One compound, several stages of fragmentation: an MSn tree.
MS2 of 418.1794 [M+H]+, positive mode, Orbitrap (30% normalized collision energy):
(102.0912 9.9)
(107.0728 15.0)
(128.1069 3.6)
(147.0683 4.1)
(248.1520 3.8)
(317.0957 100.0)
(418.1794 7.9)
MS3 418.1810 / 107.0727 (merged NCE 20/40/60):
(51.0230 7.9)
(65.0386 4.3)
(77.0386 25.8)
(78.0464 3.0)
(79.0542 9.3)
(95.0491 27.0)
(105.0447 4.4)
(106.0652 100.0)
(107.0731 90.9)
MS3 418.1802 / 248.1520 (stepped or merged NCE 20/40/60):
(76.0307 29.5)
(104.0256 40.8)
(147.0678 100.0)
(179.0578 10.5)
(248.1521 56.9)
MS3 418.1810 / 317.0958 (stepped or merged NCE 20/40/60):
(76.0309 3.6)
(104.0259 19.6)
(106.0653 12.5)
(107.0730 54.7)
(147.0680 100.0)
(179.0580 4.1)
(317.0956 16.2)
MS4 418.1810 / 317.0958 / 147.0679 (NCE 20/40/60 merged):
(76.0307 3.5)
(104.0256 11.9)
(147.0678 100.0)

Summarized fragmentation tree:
C21H28N3O4S+, minus C14H19N2O4S gives C7H9N+
C21H28N3O4S+, minus C7H8NO2S gives C14H20N2O2+
C21H28N3O4S+, minus C5H11NO gives C16H17N2O3S+, minus C7H8NO2S gives C9H9NO+
formula	C21H27N3O4S
smiles	CC1CN(CCNC(=O)c2cccc(S(=O)(=O)N(C)c3ccccc3)c2)CCO1
